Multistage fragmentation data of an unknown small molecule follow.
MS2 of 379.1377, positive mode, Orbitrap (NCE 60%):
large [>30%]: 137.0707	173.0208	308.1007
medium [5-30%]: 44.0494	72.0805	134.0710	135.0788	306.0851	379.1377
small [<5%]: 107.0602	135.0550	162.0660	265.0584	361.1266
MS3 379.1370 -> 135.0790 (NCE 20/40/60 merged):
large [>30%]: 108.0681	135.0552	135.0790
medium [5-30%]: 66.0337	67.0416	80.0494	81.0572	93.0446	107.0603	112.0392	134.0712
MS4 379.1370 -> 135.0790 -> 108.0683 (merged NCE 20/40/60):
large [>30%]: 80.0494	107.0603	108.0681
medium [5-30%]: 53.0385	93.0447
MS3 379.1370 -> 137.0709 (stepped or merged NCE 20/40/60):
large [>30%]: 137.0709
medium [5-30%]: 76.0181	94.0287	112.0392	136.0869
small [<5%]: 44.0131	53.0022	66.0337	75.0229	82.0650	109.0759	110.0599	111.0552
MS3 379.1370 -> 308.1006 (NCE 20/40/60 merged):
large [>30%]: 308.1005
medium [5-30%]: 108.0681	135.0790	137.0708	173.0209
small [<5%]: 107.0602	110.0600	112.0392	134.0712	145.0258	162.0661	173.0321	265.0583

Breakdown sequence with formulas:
C18H18F3N4O2+ -(C11H9F3NO2)-> C7H9N3+ -(CHN)-> C6H8N2+
C18H18F3N4O2+ -(C3H5NO)-> C15H13F3N3O+
By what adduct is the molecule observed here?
[M+H]+
Top-ranked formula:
C18H17F3N4O2
What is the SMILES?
CCN1CCN(c2ccc(NC(=O)c3ccc(C(F)(F)F)cc3)cn2)C1=O
